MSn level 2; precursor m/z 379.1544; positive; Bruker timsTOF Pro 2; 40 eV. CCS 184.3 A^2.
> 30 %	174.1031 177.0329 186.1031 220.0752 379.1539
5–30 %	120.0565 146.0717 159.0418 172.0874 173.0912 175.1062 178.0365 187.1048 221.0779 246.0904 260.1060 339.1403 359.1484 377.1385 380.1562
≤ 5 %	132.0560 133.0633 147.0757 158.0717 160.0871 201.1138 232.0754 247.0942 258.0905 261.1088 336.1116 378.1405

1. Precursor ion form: [M+H]+
2. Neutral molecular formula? C19H18F4N4
3. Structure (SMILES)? Fc1cc(CN2CCCC(c3nnc4ccccn34)C2)cc(C(F)(F)F)c1
